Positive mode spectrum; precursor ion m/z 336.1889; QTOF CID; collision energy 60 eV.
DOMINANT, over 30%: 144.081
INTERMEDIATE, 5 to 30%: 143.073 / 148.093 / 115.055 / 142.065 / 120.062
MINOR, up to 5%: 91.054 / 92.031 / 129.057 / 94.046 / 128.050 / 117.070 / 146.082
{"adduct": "[M+H]+", "formula": "C18H23F2N3O", "groups": "amide, tertiary amine, benzene ring, indole, piperidine", "smiles": "FC(F)CN1CCC(NC(=O)Cc2c[nH]c3cc(C)ccc23)CC1"}
